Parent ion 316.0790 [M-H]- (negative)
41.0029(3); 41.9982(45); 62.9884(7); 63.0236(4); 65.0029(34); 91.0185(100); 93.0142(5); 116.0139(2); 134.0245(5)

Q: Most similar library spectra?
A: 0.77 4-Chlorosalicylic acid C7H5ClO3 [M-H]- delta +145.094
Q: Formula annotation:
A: C17H13F2NO3
Q: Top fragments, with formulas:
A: 93.0142 C6H2F-, 91.0185 C6H3O-, 65.0029 C4HO-, 62.9884 CFO2-, 41.9982 CNO-
Q: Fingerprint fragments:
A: 41.9982 = cyanate
Q: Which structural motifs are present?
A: amide; benzene ring
Q: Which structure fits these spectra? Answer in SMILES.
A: O=C(NC1Cc2ccccc2C1)c1ccc2c(c1)OC(F)(F)O2
Q: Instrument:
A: Orbitrap ID-X
Q: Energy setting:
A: 60% (normalized)
